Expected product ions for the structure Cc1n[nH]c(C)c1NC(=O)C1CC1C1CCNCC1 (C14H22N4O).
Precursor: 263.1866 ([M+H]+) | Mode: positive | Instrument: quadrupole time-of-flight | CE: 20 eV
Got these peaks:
MAJOR (over 30%): 263.1871 [C14H23N4O+], 234.1602 [C13H20N3O+], 152.1073 [C9H14NO+]
MODERATE (5 to 30%): 245.1767 [C14H21N4+], 112.0878 [C5H10N3+], 97.1016 [C7H13+], 110.0968 [C7H12N+]
MINOR (up to 5%): 138.0670 [C6H8N3O+]
Collision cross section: 167.8
